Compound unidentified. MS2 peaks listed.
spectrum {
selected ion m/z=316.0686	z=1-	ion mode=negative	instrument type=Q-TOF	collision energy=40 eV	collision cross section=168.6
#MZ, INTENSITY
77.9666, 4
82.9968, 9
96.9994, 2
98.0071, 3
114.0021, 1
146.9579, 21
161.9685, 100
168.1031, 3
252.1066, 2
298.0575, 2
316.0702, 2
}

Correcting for [M-H]-, the parent compound comes out at 316.0686 + 1.0073 = 317.0759 Da.
10 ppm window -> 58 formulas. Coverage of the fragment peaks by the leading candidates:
C13H19NO4S2 +1.0 ppm, 100%
C10H20FNO5S2 -2.6 ppm, 100%
C8H20ClN5O2S2 +3.7 ppm, 100%
Fragment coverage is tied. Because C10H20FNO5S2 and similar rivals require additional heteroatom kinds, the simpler C13H19NO4S2 is chosen (+1.0 ppm; RDBE 5).
Consistent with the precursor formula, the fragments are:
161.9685 C4H4NO2S2-, loss of C9H14O2
146.9579 C4H3O2S2-, loss of C9H15NO2
82.9968 C4H3S-, loss of C9H15NO4S
77.9666 NO2S-, loss of C13H18O2S
The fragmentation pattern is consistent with O=C(O)C1CCCCCCC1NS(=O)(=O)c1ccsc1, formula C13H19NO4S2.
